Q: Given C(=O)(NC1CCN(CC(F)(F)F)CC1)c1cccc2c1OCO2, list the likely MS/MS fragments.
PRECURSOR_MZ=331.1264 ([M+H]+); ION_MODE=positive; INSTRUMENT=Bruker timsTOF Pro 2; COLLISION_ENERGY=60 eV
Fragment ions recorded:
92.0310 [2]; 93.0342 [2]; 110.0220 [8]; 112.0378 [3]; 121.0293 [14]; 138.0535 [6]; 149.0243 [100]; 166.0847 [4]
CCS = 170.6
